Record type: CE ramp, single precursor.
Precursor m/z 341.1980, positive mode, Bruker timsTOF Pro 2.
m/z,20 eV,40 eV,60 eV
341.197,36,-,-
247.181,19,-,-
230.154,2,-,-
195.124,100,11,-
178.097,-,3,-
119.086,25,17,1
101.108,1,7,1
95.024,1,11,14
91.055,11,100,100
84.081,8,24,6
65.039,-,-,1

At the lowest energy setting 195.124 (C9H15N4O+) is the base peak; at the highest, 91.055 (C7H7+) is.
adduct	[M+H]+
fragments	247.181 C15H23N2O+; 195.124 C9H15N4O+; 119.086 C9H11+; 95.024 C4H3N2O+; 91.055 C7H7+; 84.081 C5H10N+
formula	C19H24N4O2
name	N-[1-(2-phenylbutanoyl)piperidin-4-yl]-1H-pyrazole-4-carboxamide
smiles	CCC(C(=O)N1CCC(NC(=O)c2cn[nH]c2)CC1)c1ccccc1
